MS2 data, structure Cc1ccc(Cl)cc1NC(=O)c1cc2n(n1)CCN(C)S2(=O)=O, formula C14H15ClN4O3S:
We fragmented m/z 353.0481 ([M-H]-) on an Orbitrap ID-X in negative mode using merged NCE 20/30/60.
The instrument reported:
{65.0140, 21};
{79.0297, 19};
{120.0562, 2};
{122.0717, 95};
{353.0478, 100}
